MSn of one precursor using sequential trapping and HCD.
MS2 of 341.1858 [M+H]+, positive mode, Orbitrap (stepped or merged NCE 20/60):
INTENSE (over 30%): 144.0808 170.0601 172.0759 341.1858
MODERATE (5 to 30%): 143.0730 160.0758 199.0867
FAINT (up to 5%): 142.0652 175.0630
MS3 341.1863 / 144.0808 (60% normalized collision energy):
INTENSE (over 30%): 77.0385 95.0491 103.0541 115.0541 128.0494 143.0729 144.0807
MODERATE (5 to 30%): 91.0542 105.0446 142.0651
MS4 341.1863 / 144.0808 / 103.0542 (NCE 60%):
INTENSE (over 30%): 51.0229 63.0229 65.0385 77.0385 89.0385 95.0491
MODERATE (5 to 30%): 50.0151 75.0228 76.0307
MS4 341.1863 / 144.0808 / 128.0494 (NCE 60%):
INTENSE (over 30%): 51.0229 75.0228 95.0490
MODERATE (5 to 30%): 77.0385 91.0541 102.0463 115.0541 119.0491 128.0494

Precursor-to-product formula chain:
C20H25N2O3+, minus C10H15NO3 gives C10H10N+, minus C2H3N gives C8H7+
C20H25N2O3+, minus C10H15NO3 gives C10H10N+, minus CH4 gives C9H6N+
FORMULA	C20H24N2O3
SMILES	Cc1ccc2cc(C(=O)N3CC(C)OC4(CCOCC4)C3)ccc2n1
